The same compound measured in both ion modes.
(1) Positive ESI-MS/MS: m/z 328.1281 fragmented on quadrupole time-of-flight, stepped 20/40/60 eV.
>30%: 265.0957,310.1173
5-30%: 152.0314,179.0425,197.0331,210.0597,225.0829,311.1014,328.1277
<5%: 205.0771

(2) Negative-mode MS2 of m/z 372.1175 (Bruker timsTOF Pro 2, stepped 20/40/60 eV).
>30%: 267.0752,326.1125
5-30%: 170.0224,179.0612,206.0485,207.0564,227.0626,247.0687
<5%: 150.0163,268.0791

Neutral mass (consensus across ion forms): 327.1208 from 328.1281 as [M+H]+, 327.1193 from 372.1175 as [M+HCOO]-
Q: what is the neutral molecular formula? C15H16F3N3O2. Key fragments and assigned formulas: from the [M+HCOO]- precursor, 326.1125 C15H15F3N3O2-, 267.0752 C13H10F3N2O-, 247.0687 C13H9F2N2O-, 227.0626 C13H8FN2O-, 170.0224 C8H3F3N-. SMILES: C(C(N)=O)C1(O)CCCN(c2ccc(C(F)(F)F)c(C#N)c2)C1. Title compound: 2-{1-[3-cyano-4-(trifluoromethyl)phenyl]-3-hydroxypiperidin-3-yl}acetamide.
